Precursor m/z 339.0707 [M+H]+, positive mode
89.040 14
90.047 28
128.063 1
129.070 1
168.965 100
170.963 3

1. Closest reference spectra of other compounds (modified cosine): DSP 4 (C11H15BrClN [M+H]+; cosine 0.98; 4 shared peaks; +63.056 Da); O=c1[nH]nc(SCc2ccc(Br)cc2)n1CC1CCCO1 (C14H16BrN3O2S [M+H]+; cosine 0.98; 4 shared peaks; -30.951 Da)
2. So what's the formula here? C15H19BrN2O2
3. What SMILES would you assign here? CC(=O)NCC(=O)N(Cc1cccc(Br)c1)CC1CC1
4. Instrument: Bruker timsTOF Pro 2
5. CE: 60 eV
6. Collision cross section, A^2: 168.8
